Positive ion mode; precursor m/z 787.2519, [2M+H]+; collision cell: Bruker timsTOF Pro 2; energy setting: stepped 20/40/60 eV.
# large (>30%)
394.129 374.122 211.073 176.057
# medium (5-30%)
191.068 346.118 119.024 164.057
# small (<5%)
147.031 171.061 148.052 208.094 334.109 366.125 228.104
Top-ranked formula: C18H15F4N5O
Annotate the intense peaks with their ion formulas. 374.122 C18H15F3N5O+, 164.057 C6H6N5O+, 147.031 C6H3N4O+
Rings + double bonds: 12
Give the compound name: 4-fluoro-1-{1H-[1,2,3]triazolo[4,5-b]pyridine-5-carbonyl}-4-[2-(trifluoromethyl)phenyl]piperidine
Give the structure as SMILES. c1cccc(C(F)(F)F)c1C1(F)CCN(C(=O)c2ccc3[nH]nnc3n2)CC1
